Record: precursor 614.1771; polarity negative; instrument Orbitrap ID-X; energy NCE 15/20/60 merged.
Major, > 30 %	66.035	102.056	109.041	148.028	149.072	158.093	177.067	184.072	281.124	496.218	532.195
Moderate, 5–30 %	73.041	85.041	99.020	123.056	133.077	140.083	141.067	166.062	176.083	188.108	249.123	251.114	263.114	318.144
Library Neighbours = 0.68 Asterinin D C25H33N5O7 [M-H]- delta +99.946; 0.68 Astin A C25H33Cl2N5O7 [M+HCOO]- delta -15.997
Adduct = [M+HCOO]-
Neutral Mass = 569.1808
Candidate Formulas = C29H33Cl2N5OS (+1.1 ppm), C20H38ClF2N3O7S2 (-3.3 ppm), C25H33Cl2N5O6 (-3.3 ppm), C19H24F5N9O6 (+3.4 ppm); 289 CHNOPSFCl formulas within 5 ppm
Formula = C25H33Cl2N5O6
Precursor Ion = C26H34Cl2N5O8-
Fragments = 532.195 C25H31ClN5O6-, 496.218 C25H30N5O6-
Class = Peptidomimetics / Hybrid peptides
Np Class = Amino acids and Peptides; Oligopeptides
Smiles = CCC1NC(=O)C2C(Cl)C(Cl)CN2C(=O)C(CC)NC(=O)CC(c2ccccc2)NC(=O)C(CO)NC1=O
Name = actinc
Main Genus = Aster
